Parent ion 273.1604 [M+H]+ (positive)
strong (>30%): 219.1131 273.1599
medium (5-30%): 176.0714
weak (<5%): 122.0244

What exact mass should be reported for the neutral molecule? 272.1525. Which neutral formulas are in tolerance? C11H23F3N2S (-1.0 ppm), C16H20N2O2 (+2.4 ppm), C13H24ClF3 (+4.6 ppm), C11H21ClN6 (+5.5 ppm), C11H20F4N2O (+7.2 ppm); 13 CHNOPSFCl formulas within 10 ppm. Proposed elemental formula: C16H20N2O2. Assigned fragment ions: 219.1131 C12H15N2O2+; 176.0714 C10H10NO2+; 122.0244 C6H4NO2+. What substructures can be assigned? amide; pyridine; piperidine; pyrrolidine. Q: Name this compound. 2-[6-(cyclopropylmethoxy)pyridine-3-carbonyl]-2-azabicyclo[2.2.1]heptane. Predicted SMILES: O=C(c1ccc(OCC2CC2)nc1)N1CC2CCC1C2. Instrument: Bruker timsTOF Pro 2. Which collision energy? 20 eV. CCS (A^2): 170.5.
